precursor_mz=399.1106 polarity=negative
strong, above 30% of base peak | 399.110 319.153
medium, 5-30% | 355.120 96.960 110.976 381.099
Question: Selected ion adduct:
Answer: [M-H]-
Question: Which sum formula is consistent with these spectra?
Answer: C18H24O8S
Question: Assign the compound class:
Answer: Organic acids and derivatives / Organic sulfuric acids and derivatives
Question: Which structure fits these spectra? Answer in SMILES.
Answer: CC1CCCC(O)CCCC=Cc2cc(OS(=O)(=O)O)cc(O)c2C(=O)O1
Question: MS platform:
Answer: Orbitrap ID-X
Question: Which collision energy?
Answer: NCE 20
